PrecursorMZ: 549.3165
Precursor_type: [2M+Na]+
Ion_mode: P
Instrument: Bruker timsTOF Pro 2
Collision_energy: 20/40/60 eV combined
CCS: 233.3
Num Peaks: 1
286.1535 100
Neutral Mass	263.1634
Formula	C14H21N3O2
Fragments	286.1535 C14H21N3NaO2+
Rdbe	6
